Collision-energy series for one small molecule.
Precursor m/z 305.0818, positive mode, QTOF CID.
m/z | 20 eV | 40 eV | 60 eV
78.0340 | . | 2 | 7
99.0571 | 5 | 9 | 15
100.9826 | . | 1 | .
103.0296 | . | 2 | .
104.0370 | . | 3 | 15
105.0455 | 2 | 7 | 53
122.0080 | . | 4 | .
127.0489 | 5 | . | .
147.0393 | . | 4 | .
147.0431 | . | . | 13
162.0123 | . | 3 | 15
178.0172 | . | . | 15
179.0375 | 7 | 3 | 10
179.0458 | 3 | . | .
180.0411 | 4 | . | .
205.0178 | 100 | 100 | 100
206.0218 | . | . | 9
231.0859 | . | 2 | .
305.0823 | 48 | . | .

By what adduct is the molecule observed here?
[M+H]+
Which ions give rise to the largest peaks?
205.0178 C8H5N4OS+, 178.0172 C6H4N5S+, 162.0123 C7H4N3S+, 99.0571 C4H7N2O+
Provide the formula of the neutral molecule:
C12H12N6O2S
Enter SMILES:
O=C1CN(C(=O)Nc2nnc(-c3ccccn3)s2)CCN1
Putative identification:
3-oxo-N-[5-(pyridin-2-yl)-1,3,4-thiadiazol-2-yl]piperazine-1-carboxamide
